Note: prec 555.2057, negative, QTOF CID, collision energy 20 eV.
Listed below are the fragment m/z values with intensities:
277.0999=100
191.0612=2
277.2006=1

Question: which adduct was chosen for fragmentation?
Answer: [2M-H]-
Question: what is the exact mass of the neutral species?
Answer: 278.1067
Question: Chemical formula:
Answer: C14H15FN2O3
Question: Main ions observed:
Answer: 277.0999 C14H14FN2O3-
Question: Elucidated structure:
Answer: Cc1cc(F)cc2[nH]c(C(=O)NCC(C)C(=O)O)cc12
